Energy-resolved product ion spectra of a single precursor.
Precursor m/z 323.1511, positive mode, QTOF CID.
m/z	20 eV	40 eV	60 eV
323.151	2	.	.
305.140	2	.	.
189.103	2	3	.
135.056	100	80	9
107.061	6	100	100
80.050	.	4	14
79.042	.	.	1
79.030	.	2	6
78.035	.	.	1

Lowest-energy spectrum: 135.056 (C7H7N2O+) on top. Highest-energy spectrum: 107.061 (C6H7N2+) on top.
Q: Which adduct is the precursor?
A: [M+H]+
Q: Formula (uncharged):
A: C18H18N4O2
Q: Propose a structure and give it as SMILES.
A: Cc1coc(-c2cc(NC(=O)CCc3ccncn3)ccc2C)n1
